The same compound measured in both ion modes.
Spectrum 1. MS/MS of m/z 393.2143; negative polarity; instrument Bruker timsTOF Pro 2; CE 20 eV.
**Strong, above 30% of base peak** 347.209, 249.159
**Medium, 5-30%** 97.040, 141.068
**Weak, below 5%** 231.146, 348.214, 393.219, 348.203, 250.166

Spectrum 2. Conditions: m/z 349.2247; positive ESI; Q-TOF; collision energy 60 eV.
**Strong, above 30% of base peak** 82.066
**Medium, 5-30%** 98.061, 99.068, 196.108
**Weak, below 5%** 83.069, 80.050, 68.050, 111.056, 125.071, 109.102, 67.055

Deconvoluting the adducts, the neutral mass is 348.2161 from 393.2143 as [M+HCOO]-, 348.2174 from 349.2247 as [M+H]+.
Which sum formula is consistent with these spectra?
C18H28N4O3
Q: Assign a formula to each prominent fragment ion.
from the [M+H]+ precursor, 196.108 C9H14N3O2+; 98.061 C5H8NO+; 82.066 C5H8N+; 80.050 C5H6N+; 68.050 C4H6N+
Candidate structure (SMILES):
Cn1cc(OC2CN(CC(=O)NCCC3=CCCCC3)CC2O)cn1
